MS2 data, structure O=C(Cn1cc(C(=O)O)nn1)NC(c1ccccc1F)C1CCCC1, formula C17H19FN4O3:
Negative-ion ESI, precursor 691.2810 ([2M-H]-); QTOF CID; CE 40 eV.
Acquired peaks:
301.1471 (100, C16H18FN4O-), 273.1406 (70), 253.1356 (67), 225.1411 (6)
